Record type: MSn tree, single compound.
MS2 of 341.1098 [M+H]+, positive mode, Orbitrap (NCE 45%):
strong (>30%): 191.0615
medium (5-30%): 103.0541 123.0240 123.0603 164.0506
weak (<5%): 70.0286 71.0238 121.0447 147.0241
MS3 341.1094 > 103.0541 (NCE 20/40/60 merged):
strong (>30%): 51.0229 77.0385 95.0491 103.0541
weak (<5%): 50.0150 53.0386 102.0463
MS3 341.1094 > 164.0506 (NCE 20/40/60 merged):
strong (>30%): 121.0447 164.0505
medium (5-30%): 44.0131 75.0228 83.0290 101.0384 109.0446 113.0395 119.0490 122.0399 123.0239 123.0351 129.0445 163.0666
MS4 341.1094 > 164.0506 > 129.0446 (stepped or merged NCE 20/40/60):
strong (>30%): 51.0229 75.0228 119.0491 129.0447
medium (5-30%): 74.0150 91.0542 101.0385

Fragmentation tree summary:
C19H15F2N2O2+ -(C11H8F2N2O2)-> C8H7+
What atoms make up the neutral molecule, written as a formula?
C19H14F2N2O2
Canonical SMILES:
CC(C(=O)c1ccc(F)cc1)n1cnc(-c2ccc(F)cc2)cc1=O
